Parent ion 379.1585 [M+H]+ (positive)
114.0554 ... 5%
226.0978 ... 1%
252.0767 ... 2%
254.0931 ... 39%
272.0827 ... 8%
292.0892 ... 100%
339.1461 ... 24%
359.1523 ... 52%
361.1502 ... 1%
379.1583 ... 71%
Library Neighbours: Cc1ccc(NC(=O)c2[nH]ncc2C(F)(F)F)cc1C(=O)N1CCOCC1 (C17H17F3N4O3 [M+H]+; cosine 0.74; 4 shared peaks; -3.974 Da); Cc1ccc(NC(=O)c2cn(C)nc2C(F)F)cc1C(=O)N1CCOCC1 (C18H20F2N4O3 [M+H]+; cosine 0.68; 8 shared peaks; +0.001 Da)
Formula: C18H20F2N4O3
Neutral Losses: FH (hydrogen fluoride) to 359.1523, C4H9NO (morpholine) to 292.0892
Smiles: Cc1ccc(NC(=O)c2cnn(C)c2C(F)F)cc1C(=O)N1CCOCC1
Instrument: Bruker timsTOF Pro 2
Collision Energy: 20 eV
Ccs: 192.6
